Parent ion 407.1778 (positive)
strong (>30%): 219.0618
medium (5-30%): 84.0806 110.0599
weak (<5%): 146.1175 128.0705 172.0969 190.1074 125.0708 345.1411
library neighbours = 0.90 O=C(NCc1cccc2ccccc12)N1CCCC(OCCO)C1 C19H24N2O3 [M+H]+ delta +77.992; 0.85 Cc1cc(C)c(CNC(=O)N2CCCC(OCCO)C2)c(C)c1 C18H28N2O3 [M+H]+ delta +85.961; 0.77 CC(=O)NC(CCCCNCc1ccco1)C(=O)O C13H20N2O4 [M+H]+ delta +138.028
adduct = [M+H]+
candidate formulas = C21H24F2N2O4 (+0.3 ppm), C16H28ClFN6OS (-3.1 ppm), C13H23FN8O6 (-4.8 ppm); 69 CHNOPSFCl formulas within 5 ppm
formula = C21H24F2N2O4
fragments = 219.0618 C13H9F2O+, 146.1175 C7H16NO2+, 128.0705 C6H10NO2+, 110.0599 C6H8NO+, 84.0806 C5H10N+
smiles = O=C(NCc1ccc(Oc2ccccc2F)c(F)c1)N1CCC(OCCO)CC1
instrument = Orbitrap ID-X
collision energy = NCE 20%
